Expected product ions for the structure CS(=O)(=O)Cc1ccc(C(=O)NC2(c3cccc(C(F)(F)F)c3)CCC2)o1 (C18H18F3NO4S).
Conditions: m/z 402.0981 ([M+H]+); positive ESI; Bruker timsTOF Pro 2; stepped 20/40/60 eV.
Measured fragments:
79.018; 5 [C5H3O+] / 81.034; 3 [C5H5O+] / 96.045; 8 [C5H6NO+] / 109.045; 2 [C7H6F+] / 115.055; 2 / 124.040; 100 / 129.070; 3 [C10H9+] / 130.079; 8 / 151.036; 7 / 159.046; 37 / 164.044; 12 [C10H6F2+] / 171.042; 18 [C9H6F3+] / 177.052; 3 [C11H7F2+] / 179.067; 17 [C11H9F2+] / 187.007; 3 [C7H7O4S+] / 199.074; 62 [C11H10F3+] / 204.033; 39 [C7H10NO4S+]
Collision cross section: 194.9
